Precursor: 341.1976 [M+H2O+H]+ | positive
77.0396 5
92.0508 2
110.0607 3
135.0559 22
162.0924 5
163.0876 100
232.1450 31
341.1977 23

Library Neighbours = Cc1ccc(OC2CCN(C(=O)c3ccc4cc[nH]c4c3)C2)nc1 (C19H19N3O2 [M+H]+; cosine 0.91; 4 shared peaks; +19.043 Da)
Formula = C19H22N4O
Diagnostic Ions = 77.0396 = phenyl
Smiles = c1cncn1Cc1cccc(-c2noc(C3CCCC(C)C3)n2)c1
Instrument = Bruker timsTOF Pro 2
Collision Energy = stepped 20/40/60 eV
Ccs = 187.3
